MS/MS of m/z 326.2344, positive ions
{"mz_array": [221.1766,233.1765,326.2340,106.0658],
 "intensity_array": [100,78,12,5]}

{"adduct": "[M+H]+", "candidate_formulas": "C19H27N5 (+1.5 ppm), C18H31NO4 (+5.6 ppm), C19H32FNS (+9.8 ppm); 14 CHNOPSFCl formulas within 10 ppm", "formula": "C19H27N5", "rdbe": "9", "smiles": "c1cc(CCN2CCCC(c3nnc4n3CCCCC4)C2)ccn1", "instrument": "Bruker timsTOF Pro 2", "collision_energy": "20 eV", "ccs": "178.1"}
